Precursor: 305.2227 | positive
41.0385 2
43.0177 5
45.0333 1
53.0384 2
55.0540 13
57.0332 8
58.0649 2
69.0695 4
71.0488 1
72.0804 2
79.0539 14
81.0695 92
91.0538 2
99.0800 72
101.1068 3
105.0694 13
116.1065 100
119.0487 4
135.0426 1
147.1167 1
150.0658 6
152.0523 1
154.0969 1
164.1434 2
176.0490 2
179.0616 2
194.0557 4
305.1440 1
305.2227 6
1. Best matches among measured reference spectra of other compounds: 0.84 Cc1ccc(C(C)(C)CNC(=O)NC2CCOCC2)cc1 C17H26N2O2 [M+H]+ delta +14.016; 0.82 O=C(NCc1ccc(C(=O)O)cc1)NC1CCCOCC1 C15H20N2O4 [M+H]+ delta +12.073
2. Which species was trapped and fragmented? [M+H]+
3. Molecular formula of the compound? C18H28N2O2
4. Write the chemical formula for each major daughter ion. 116.1065 C6H14NO+, 99.0800 C6H11O+, 81.0695 C6H9+, 79.0539 C6H7+, 69.0695 C5H9+, 57.0332 C3H5O+, 55.0540 C4H7+, 43.0177 C2H3O+
5. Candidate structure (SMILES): Cc1ccccc1C(C)(C)CNC(=O)NC1CCCOCC1
6. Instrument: Orbitrap ID-X
7. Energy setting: stepped or merged NCE 20/30/60
